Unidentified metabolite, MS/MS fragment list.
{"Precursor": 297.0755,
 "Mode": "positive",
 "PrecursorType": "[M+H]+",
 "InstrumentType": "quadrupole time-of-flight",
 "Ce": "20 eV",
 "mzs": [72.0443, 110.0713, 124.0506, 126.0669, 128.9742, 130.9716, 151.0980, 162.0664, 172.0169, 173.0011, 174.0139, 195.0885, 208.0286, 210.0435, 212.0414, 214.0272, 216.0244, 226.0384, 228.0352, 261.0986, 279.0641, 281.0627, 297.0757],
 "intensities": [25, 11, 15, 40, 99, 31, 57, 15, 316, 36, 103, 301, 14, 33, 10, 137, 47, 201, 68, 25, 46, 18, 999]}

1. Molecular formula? C12H13ClN4O3
2. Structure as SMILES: Cc1n[nH]c(C2CN(C(=O)c3ccc(Cl)o3)CCO2)n1
